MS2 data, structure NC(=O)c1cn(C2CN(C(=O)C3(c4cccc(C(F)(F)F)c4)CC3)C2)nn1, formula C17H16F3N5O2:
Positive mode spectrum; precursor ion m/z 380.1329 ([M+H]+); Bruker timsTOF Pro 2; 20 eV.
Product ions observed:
170.060 4
185.058 40
213.052 100
248.069 3
250.086 2
268.094 35
278.078 6
295.107 3
320.111 5
352.127 9
380.126 3
